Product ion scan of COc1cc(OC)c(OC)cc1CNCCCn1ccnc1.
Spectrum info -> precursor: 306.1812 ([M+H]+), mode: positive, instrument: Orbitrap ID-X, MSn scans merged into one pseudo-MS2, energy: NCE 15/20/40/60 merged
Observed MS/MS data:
65.0385	30
78.0463	23
79.0541	13
91.0542	6
93.0334	8
107.0491	9
108.0569	11
121.0283	17
136.0519	31
151.0753	54
181.0858	100
306.1815	20
